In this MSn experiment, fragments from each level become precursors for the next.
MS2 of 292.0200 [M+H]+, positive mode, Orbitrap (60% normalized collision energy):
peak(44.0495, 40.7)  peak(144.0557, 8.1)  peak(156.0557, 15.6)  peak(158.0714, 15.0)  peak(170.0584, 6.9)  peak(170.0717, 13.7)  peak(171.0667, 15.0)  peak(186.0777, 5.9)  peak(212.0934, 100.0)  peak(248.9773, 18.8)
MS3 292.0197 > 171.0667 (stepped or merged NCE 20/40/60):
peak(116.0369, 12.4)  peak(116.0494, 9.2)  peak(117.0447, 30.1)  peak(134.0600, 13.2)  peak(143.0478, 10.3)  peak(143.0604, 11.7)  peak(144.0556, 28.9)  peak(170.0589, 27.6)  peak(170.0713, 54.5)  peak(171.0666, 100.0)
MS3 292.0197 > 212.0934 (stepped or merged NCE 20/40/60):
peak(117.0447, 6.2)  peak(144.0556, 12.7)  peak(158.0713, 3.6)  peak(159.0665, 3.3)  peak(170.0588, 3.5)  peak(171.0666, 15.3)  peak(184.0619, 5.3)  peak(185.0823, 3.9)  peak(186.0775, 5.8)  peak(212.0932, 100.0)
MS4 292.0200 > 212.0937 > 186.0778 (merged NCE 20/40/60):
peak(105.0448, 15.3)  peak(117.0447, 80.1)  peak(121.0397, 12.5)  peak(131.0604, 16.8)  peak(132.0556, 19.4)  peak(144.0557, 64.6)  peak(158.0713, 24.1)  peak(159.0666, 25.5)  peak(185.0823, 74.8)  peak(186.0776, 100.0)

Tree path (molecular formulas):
C11H11BrN5+ -(C2H4BrN)-> C9H7N4+
C11H11BrN5+ -(BrH)-> C11H10N5+ -(C2H2)-> C9H8N5+
Give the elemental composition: C11H10BrN5
Chemotaxonomic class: Organoheterocyclic compounds > Diazanaphthalenes > Benzodiazines
Proposed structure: Brc1c(NC2=NCCN2)ccc2nccnc12
Record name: brimonidine
